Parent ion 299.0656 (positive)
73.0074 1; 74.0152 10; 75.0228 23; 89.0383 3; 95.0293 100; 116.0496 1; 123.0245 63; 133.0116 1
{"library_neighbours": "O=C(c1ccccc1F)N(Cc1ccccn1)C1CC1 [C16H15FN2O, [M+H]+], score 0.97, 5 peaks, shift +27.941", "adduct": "[M+H]+", "candidate_formulas": "C16H11FN2OS (+2.4 ppm), C7H15Cl2F3N4O (+2.8 ppm), C9H15ClF4O4 (-3.9 ppm), C8H7F5N6O (-6.1 ppm); 64 CHNOPSFCl formulas within 10 ppm", "formula": "C16H11FN2OS", "precursor_ion": "C16H12FN2OS+", "fragments": "123.0245 C7H4FO+, 95.0293 C6H4F+, 75.0228 C6H3+, 74.0152 C6H2+", "smiles": "O=C(Nc1nc(-c2ccccc2)cs1)c1ccccc1F", "name": "2-fluoro-N-(4-phenyl-1,3-thiazol-2-yl)benzamide", "instrument": "Bruker timsTOF Pro 2", "collision_energy": "60 eV", "ccs": "164.6"}
